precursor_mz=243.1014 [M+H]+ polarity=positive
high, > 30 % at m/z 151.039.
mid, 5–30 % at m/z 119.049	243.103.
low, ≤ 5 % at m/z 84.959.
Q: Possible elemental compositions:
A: C15H14O3 (-0.7 ppm), C7H18N2O5S (+2.0 ppm), C9H15N4O2P (+3.6 ppm), C8H20ClN2O2P (-4.0 ppm), C10H14F4O2 (+4.7 ppm); 12 CHNOPSFCl formulas within 5 ppm
Q: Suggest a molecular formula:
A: C15H14O3
Q: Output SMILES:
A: COc1ccc(C(=O)c2ccc(C)cc2)c(O)c1
Q: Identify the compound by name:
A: Mexenone
Q: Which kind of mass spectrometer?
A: Orbitrap ID-X
Q: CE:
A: NCE 30
